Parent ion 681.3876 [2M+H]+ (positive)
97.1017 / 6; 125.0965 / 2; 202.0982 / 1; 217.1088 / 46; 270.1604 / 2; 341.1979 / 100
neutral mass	340.1899
formula	C19H24N4O2
fragments	341.1979 C19H25N4O2+; 217.1088 C11H13N4O+; 97.1017 C7H13+
smiles	CC(C)CC1CC1c1nc(-c2ccc(N3CCCNC3=O)cc2)no1
name	rac-1-(4-{5-[(1R,2R)-2-(2-methylpropyl)cyclopropyl]-1,2,4-oxadiazol-3-yl}phenyl)-1,3-diazinan-2-one
instrument	Bruker timsTOF Pro 2
collision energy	60 eV
ccs	277.2
